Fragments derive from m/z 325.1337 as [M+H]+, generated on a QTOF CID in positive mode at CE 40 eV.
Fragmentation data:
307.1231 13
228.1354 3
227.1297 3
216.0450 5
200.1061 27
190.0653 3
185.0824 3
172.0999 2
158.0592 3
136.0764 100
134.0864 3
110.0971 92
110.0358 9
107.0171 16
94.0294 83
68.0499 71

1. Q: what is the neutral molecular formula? C14H20N4O3S
2. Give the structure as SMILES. CC(C)n1cccc1C(=O)Nc1ccn(CCS(C)(=O)=O)n1
